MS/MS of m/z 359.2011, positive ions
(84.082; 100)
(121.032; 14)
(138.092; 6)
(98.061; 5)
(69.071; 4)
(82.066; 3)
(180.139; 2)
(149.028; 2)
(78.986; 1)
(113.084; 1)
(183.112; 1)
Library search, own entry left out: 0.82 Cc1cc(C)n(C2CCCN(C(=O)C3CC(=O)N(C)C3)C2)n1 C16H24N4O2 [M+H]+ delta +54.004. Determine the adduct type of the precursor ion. [M+H]+. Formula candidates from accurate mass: C20H29F3S (-1.1 ppm), C17H30N2O4S (+3.3 ppm), C15H27FN6OS (-3.6 ppm), C18H31O5P (+8.1 ppm); 51 CHNOPSFCl formulas within 10 ppm. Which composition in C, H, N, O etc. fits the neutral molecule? C17H30N2O4S. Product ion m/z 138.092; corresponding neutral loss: C9H19NO3S. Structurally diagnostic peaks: 84.082 = tetrahydropyridinium (piperidine type). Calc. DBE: 4. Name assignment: 4-methanesulfonyl-N-methyl-N-[1-(3-methylcyclobutanecarbonyl)piperidin-3-yl]butanamide. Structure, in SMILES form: CC1CC(C(=O)N2CCCC(N(C)C(=O)CCCS(C)(=O)=O)C2)C1. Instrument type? Bruker timsTOF Pro 2. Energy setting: 60 eV. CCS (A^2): 180.1.
